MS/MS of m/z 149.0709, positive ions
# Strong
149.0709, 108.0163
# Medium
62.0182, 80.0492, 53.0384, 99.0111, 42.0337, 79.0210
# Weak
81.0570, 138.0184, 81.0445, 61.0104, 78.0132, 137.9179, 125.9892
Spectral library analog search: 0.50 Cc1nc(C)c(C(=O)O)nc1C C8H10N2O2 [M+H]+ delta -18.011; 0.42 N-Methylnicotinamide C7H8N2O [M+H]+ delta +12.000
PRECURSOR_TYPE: [M+H-H2O]+
Neutral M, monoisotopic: 166.0742
Formulas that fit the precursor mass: C8H10N2O2 (-0.2 ppm)
Formula: C8H10N2O2
Output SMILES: Cn1nc(C(=O)O)cc1C1CC1
Instrument: Orbitrap ID-X
Energy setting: NCE 20%
